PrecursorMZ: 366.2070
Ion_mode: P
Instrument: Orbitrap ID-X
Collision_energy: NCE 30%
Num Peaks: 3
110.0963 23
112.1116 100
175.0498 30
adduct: [M+H]+
formula: C23H27NO3
fragments: 112.1116 C7H14N+; 110.0963 C7H12N+
